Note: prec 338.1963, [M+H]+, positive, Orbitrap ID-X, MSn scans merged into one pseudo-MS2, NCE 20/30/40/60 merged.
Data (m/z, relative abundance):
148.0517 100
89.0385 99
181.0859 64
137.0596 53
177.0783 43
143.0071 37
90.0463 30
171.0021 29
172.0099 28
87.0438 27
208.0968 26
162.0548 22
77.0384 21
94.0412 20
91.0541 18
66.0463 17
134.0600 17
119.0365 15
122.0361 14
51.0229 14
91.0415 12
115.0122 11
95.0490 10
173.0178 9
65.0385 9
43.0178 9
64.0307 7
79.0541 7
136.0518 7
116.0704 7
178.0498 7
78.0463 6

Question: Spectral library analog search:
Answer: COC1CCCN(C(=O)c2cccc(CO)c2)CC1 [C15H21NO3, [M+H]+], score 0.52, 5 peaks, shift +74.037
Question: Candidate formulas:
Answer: C14H23F4N5 (+0.2 ppm), C18H27NO5 (+0.3 ppm), C13H28ClN5O3 (+2.8 ppm), C11H24F5N5O (-3.2 ppm), C11H25ClFN9 (-4.5 ppm); 13 CHNOPSFCl formulas within 5 ppm
Question: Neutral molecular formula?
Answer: C18H27NO5
Question: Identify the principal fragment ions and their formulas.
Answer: 181.0859 C10H13O3+; 177.0783 C10H11NO2+; 148.0517 C9H8O2+; 137.0596 C8H9O2+; 89.0385 C7H5+
Question: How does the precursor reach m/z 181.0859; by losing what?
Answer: C8H15NO2
Question: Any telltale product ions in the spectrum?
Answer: 91.0541 = benzyl/tropylium; 77.0384 = phenyl
Question: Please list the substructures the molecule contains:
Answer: methoxy, secondary amine, benzene ring, piperidine
Question: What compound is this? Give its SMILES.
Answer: COc1cc(C2NCCC3(OCCO3)C2(C)C)cc(OC)c1OC
